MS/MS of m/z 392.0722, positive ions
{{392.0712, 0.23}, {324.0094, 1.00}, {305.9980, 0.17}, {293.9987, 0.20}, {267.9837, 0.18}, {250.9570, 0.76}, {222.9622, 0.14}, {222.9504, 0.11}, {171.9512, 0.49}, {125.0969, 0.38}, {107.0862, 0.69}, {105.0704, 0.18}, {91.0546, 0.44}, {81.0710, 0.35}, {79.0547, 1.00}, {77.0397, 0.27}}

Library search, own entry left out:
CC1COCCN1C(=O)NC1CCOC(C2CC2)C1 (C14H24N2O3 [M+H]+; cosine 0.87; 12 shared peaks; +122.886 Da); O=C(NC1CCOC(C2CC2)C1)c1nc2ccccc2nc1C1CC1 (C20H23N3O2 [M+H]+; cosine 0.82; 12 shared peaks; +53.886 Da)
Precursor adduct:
[M+H]+
Formula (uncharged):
C16H18BrN5O2
Peak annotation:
324.0094 C11H11BrN5O2+, 250.9570 C8H4BrN4O+, 79.0547 C6H7+
Write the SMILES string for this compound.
O=C(NC1CCOC(C2CC2)C1)c1ccc(-n2cc(Br)cn2)nn1
Instrument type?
Bruker timsTOF Pro 2
Which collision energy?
20/40/60 eV combined
Collision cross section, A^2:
188.8
